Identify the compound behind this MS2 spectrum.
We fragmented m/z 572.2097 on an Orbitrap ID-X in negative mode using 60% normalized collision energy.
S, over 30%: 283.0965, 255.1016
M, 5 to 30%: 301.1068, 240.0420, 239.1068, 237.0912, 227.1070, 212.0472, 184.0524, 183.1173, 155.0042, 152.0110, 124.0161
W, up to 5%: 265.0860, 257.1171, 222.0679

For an [M-H]- ion, the uncharged species has mass 572.2097 + 1.0073 = 573.2170 Da.
Elemental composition C33H35NO6S (-2.7 ppm, RDBE 17), picked from 249 formulas within 5 ppm.
Assign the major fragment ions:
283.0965 C17H15O4-, loss of C16H19NO2S
255.1016 C16H15O3-, loss of C17H19NO3S
240.0420 C14H8O4-, loss of C19H26NO2S
239.1068 C16H15O2-, loss of C17H19NO4S
227.1070 C15H15O2-, loss of C18H19NO4S
212.0472 C13H8O3-, loss of C20H26NO3S
155.0042 C6H5NO2S-, loss of C27H29O4
Cleaved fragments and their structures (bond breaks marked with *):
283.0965 *C(=O)c1cc(Cc2ccccc2C(C)C)c(O)c(O)c1O
255.1016 *c1cc(Cc2ccccc2C(C)C)c(O)c(O)c1O
240.0420 *C(=O)c1cc(Cc2ccccc2*)c(O)c(O)c1O
212.0472 *c1ccccc1Cc1cc(*)c(O)c(O)c1O
Class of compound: Benzene and substituted derivatives / Anilides
These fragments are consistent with TW-37, C33H35NO6S (CC(C)c1ccccc1Cc1cc(C(=O)Nc2ccc(S(=O)(=O)c3ccccc3C(C)(C)C)cc2)c(O)c(O)c1O).
